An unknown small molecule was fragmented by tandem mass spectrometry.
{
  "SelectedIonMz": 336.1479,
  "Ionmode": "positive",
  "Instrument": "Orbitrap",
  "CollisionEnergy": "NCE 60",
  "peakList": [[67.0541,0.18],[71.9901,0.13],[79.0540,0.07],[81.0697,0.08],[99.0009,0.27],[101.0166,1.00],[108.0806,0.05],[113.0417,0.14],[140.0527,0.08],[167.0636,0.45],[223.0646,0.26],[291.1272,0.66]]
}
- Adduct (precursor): [M+H]+
- What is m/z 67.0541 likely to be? C5H7+
- Name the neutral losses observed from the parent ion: CH3NO (formamide (or NH3 + CO)) to 291.1272
- Suggest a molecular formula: C15H21N5O2S
- What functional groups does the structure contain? amide, alcohol, aniline nitrogen, piperidine, imidazole
- In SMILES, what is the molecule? NC(=O)C1(O)CCN(c2nn3cc(C4CCCC4)nc3s2)CC1
